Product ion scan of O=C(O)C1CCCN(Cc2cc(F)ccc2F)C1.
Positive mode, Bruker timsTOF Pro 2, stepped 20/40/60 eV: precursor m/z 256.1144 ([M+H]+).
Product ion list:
>30%: 127.0357 [C7H5F2+] 256.1150 [C13H16F2NO2+]
5-30%: 101.0200 107.0294 [C7H4F+] 210.1089 [C12H14F2N+]
<5%: 128.0708 [C6H10NO2+] 238.1039 [C13H14F2NO+]
